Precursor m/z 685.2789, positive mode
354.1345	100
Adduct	[2M+Na]+
Formula	C16H18FN5O2
Instrument	Bruker timsTOF Pro 2
Collision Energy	stepped 20/40/60 eV
Ccs	252.6
